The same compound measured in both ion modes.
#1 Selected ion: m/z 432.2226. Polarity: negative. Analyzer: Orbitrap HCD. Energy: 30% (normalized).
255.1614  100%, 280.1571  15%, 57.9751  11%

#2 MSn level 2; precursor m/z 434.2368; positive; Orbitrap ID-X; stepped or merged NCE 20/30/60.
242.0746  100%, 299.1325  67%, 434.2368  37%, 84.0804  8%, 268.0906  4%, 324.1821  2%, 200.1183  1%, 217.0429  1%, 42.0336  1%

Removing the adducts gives 433.2299 from 432.2226 as [M-H]-, 433.2295 from 434.2368 as [M+H]+.
Anyone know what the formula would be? C25H31N5S. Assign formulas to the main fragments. from the [M-H]- precursor, 255.1614 C15H19N4-; 57.9751 CNS-. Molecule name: 3-[4-METHYL-2-(4-METHYLPIPERAZIN-1-YL)QUINOLIN-6-YL]-1-[2-(3-METHYLPHENYL)ETHYL]THIOUREA. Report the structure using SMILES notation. c1(C)cc(N2CCN(C)CC2)nc2ccc(NC(=S)NCCc3cccc(C)c3)cc12.
